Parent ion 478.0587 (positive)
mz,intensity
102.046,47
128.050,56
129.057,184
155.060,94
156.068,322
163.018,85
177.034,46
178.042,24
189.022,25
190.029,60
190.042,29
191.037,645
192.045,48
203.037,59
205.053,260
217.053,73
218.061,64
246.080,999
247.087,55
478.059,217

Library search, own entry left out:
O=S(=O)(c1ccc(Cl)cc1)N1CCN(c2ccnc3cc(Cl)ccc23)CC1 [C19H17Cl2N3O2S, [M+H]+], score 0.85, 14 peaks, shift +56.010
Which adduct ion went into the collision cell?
[M+H]+
Elemental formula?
C19H16ClN5O6S
Parent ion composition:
C19H17ClN5O6S+
Assigned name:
VR23
Q: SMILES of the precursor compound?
O=[N+]([O-])c1ccc(S(=O)(=O)N2CCN(c3ccnc4cc(Cl)ccc34)CC2)c([N+](=O)[O-])c1
Instrument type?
Orbitrap ID-X, MSn scans merged into one pseudo-MS2
Collision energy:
stepped or merged NCE 20/40/45/60
